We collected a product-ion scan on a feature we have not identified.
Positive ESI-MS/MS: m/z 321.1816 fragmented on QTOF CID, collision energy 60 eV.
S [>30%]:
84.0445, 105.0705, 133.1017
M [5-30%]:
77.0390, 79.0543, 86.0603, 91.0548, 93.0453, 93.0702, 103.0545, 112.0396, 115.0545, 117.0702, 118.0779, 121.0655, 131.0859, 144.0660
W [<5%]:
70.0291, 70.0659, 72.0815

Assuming [M+H]+, subtracting the adduct gives 321.1816 - 1.0073 = 320.1743 Da for the neutral.
Q: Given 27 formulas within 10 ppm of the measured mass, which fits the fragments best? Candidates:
C17H24N2O4 +2.2 ppm, 98%
C11H25N6O3P +5.5 ppm, 86%
C15H21FN6O -5.5 ppm, 89%
Assigned: C17H24N2O4; ppm error +2.2; rings + double bonds 7.
Annotated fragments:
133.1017 C10H13+, loss of C7H12N2O4
118.0779 C9H10+, loss of C8H15N2O4
117.0702 C9H9+, loss of C8H16N2O4
115.0545 C9H7+, loss of C8H18N2O4
112.0396 C5H6NO2+, loss of C12H19NO2
105.0705 C8H9+, loss of C9H16N2O4
91.0548 C7H7+, loss of C10H18N2O4; benzyl/tropylium
86.0603 C4H8NO+, loss of C13H17NO3
84.0445 C4H6NO+, loss of C13H19NO3
Matched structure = methyl 4-{[(2,4,6-trimethylphenyl)methyl]carbamoyl}morpholine-2-carboxylate, C17H24N2O4, COC(=O)C1CN(C(=O)NCc2c(C)cc(C)cc2C)CCO1
